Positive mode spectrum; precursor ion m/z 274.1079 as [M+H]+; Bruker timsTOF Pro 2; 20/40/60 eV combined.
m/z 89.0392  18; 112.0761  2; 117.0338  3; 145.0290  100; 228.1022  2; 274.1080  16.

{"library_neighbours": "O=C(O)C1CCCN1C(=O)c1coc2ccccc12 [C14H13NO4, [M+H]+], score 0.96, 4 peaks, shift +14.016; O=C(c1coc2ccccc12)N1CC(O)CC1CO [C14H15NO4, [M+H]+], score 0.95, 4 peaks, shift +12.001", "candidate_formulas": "C8H15N7O2S (-0.6 ppm), C15H15NO4 (+1.9 ppm), C8H12F5N5 (-2.4 ppm), C9H17F2NO6 (-6.5 ppm), C13H12FN5O (-7.2 ppm); 25 CHNOPSFCl formulas within 10 ppm", "formula": "C15H15NO4", "precursor_ion": "C15H16NO4+", "fragments": "145.0290 C9H5O2+; 117.0338 C8H5O+; 89.0392 C7H5+", "groups": "carboxylic acid, amide, benzene ring, piperidine, furan", "smiles": "C1CN(C(=O)c2coc3ccccc23)CCC1C(=O)O", "name": "1-(1-benzofuran-3-carbonyl)piperidine-4-carboxylic acid"}
